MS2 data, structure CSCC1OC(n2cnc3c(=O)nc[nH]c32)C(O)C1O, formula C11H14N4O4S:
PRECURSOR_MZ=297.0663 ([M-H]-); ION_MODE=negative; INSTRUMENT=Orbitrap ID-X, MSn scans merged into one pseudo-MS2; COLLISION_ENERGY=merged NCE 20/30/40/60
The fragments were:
(135.0309) 100 [C5H3N4O-] / (108.0202) 36 / (65.9984) 27 / (92.0253) 26 / (297.0646) 21 [C11H13N4O4S-] / (65.0144) 9 / (126.0307) 5 / (80.0254) 3
